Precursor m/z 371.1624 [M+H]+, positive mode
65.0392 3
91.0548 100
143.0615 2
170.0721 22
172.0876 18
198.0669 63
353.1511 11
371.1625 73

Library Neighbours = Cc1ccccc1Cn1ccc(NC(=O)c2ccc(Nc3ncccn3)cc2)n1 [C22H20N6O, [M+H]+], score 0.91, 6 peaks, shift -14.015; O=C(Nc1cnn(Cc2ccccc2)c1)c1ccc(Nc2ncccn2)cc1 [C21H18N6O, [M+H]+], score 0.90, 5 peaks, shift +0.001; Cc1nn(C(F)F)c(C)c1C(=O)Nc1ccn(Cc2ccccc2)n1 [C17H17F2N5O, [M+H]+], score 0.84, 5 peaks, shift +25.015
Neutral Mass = 370.1542
Formula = C21H18N6O
Precursor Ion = C21H19N6O+
Fragments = 353.1511 C21H17N6+; 198.0669 C11H8N3O+; 172.0876 C10H10N3+; 170.0721 C10H8N3+; 91.0548 C7H7+
Smiles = O=C(Nc1ccn(Cc2ccccc2)n1)c1ccc(Nc2ncccn2)cc1
Instrument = Bruker timsTOF Pro 2
Collision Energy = stepped 20/40/60 eV
Ccs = 197.9
